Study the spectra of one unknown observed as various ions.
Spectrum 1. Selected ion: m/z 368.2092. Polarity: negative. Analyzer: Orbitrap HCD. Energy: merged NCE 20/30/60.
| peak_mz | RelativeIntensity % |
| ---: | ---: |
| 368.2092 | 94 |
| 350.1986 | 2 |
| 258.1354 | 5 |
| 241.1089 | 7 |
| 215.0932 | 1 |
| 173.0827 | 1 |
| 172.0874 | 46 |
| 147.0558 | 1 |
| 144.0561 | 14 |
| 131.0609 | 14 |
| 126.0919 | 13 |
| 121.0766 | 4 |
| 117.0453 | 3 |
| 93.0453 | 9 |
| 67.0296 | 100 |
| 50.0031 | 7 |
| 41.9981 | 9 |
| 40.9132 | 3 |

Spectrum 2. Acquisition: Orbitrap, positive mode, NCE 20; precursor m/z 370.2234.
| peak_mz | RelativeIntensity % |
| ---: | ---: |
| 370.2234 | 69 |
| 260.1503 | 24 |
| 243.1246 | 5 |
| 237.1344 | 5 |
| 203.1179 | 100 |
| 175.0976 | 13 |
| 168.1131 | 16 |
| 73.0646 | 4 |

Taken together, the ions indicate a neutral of 369.2165 from 368.2092 as [M-H]-; 369.2161 from 370.2234 as [M+H]+.
- Assigned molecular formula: C20H27N5O2
- What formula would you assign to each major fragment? from the [M+H]+ precursor, 260.1503 C13H18N5O+; 243.1246 C13H15N4O+; 175.0976 C9H11N4+; 73.0646 C4H9O+
- Predicted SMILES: C1CCCC(C(=O)NC(C)CC(=O)NCc2cccnc2-n2ccnc2)C1
